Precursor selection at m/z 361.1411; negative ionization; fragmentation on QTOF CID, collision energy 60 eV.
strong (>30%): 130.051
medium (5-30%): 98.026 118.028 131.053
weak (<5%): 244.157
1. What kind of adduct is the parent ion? [M-H]-
2. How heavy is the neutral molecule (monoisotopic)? 362.1478
3. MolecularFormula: C18H22N2O6
4. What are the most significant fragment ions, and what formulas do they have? 130.051 C5H8NO3-; 98.026 C4H4NO2-
5. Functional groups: carboxylic acid; amide; lactam; methoxy; benzene ring; morpholine
6. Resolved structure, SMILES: COc1ccc(CN2CC(C(=O)N3CCOC(C(=O)O)C3)CC2=O)cc1
7. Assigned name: 4-{1-[(4-methoxyphenyl)methyl]-5-oxopyrrolidine-3-carbonyl}morpholine-2-carboxylic acid
